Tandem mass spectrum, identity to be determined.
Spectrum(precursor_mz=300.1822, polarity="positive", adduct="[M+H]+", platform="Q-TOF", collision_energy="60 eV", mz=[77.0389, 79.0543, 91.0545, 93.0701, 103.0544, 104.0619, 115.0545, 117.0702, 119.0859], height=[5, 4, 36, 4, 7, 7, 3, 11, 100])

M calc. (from [M+H]+): 300.1822 - 1.0073 = 299.1749 Da
There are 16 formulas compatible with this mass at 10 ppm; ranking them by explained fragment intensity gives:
C16H21N5O +1.0 ppm, 100%
C13H22FN5O2 -2.8 ppm, 98%
C14H26N3O2P -4.5 ppm, 98%
C16H29NS2 +2.6 ppm, 88%
C15H25NO5 +5.5 ppm, 88%
Result: C16H21N5O explains the most MS/MS signal at +1.0 ppm, RDBE 9.
The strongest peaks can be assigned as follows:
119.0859 C9H11+, loss of C7H11N5O
117.0702 C9H9+, loss of C7H13N5O
104.0619 C8H8+, loss of C8H14N5O
103.0544 C8H7+, loss of C8H15N5O
91.0545 C7H7+, loss of C9H15N5O; benzyl/tropylium
Fragmentation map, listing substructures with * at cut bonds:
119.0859 *Cc1cc(C)ccc1C
117.0702 *Cc1cc(C)ccc1C
104.0619 *c1cc(C)ccc1C
103.0544 *c1cc(C)ccc1C
Structure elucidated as Cc1ccc(C)c(CN(C)Cc2nnc3n2CCNC3=O)c1; its formula is C16H21N5O.
